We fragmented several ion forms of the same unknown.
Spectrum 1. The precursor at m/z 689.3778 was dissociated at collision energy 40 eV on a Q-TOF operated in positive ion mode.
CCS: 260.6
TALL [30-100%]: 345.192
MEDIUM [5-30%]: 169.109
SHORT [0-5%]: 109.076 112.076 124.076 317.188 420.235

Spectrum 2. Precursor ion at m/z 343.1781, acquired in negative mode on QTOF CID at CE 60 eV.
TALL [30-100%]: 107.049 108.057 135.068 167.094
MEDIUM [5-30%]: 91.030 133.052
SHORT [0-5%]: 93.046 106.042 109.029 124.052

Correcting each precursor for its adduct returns 344.1853 from 689.3778 as [2M+H]+; 344.1854 from 343.1781 as [M-H]-.
{"formula": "C18H24N4O3", "fragments": "from the [2M+H]+ precursor, 345.192 C18H25N4O3+, 169.109 C7H13N4O+", "smiles": "CCCOc1cccc(CC(=O)N2CC(OC)C(c3c[nH]nn3)C2)c1"}
